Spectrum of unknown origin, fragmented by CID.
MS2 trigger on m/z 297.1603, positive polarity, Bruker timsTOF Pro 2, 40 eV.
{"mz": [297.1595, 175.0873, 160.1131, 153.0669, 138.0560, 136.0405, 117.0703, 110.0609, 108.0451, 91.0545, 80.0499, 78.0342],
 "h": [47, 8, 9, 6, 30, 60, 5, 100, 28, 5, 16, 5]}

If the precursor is [M+H]+, then M = 297.1603 - 1.0073 = 296.1530 Da.
The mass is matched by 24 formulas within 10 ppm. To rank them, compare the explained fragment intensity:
C18H20N2O2 +1.8 ppm, 100%
C15H21FN2O3 -2.0 ppm, 100%
C15H24N2O2S -9.5 ppm, 100%
C8H21FN8OS -4.3 ppm, 86%
C11H17FN8O +7.1 ppm, 78%
Coverage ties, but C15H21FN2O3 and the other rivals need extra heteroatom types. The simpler C18H20N2O2 is right (+1.8 ppm; RDBE 10).
Interpreting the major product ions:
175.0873 C10H11N2O+, loss of C8H10O
160.1131 C11H14N+, loss of C7H7NO2
138.0560 C7H8NO2+, loss of C11H13N
136.0405 C7H6NO2+, loss of C11H15N
110.0609 C6H8NO+, loss of C12H13NO
108.0451 C6H6NO+, loss of C12H15NO
80.0499 C5H6N+, loss of C13H15NO2
Our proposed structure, Cn1ccc(C(=O)N2CCC(c3ccccc3)CC2)cc1=O, matches the formula C18H20N2O2.
